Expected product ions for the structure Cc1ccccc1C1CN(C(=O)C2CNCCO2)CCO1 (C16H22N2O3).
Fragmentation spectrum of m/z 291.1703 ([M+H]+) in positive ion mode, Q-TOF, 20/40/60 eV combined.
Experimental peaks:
strong (>30%): 86.060 178.123 291.171
medium (5-30%): 117.070 160.113 190.123 273.161
weak (<5%): 119.086
Ion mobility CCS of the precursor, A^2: 174.2
